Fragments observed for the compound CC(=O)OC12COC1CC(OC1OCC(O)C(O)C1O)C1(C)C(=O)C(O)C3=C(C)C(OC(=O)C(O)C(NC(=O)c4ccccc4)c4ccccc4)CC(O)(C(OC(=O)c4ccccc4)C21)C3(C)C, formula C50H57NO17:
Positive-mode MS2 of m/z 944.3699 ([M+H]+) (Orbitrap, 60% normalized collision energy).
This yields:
50.0152:2 77.0387:7[C6H5+] 79.0543:8[C6H7+] 91.0543:20[C7H7+] 93.0701:2[C7H9+] 95.0493:22[C6H7O+] 105.0336:100[C7H5O+] 105.0701:4 118.0656:3 119.0496:4[C8H7O+] 122.0603:23[C7H8NO+] 169.1022:2
